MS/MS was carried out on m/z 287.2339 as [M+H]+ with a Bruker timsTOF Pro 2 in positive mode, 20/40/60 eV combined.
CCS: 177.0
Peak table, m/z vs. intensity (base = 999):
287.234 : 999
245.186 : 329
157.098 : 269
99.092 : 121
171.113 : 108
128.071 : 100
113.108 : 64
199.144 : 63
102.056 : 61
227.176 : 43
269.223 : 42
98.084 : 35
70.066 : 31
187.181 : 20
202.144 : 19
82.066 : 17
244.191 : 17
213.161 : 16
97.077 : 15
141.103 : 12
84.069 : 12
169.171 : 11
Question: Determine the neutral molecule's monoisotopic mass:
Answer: 286.2256
Question: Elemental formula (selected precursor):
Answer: C15H31N2O3+
Question: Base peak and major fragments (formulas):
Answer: 245.186 C12H25N2O3+; 171.113 C8H15N2O2+; 157.098 C7H13N2O2+; 128.071 C6H10NO2+; 99.092 C5H11N2+
Question: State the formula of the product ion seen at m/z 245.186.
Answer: C12H25N2O3+
Question: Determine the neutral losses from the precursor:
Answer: C3H6 (propene) to 245.186
Question: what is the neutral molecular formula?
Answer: C15H30N2O3
Question: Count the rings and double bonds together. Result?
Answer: 2
Question: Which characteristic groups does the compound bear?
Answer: amide, alcohol, tertiary amine, piperazine
Question: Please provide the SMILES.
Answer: CC(C)OCC(=O)N1CCN(CC(O)C(C)(C)C)CC1
